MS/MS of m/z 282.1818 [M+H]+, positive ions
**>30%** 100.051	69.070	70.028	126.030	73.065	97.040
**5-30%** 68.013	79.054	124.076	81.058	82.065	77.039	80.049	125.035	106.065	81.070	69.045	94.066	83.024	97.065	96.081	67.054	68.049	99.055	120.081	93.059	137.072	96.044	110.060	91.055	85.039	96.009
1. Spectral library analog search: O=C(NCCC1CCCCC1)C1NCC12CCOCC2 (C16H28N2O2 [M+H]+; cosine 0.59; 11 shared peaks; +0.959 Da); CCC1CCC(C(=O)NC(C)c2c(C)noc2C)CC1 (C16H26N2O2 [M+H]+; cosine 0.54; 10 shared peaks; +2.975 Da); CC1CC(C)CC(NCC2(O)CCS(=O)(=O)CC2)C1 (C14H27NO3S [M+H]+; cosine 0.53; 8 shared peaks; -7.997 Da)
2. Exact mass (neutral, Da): 281.1739
3. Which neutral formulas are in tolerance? C11H24FN3O4 (-2.0 ppm), C14H23N3O3 (+2.1 ppm), C12H25F2N3S (+2.8 ppm), C8H24N7O2P (+5.7 ppm), C14H26ClF2N (+8.3 ppm); 11 CHNOPSFCl formulas within 10 ppm
4. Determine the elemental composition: C14H23N3O3
5. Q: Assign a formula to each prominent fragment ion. 126.030 C4H4N3O2+, 100.051 C3H6N3O+, 73.065 C4H9O+, 70.028 C3H4NO+, 69.070 C5H9+
6. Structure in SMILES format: OC(Cc1nc(CC(=O)NC2CCCC2)no1)C(C)C
7. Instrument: Bruker timsTOF Pro 2
8. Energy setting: 60 eV
9. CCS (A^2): 173.3
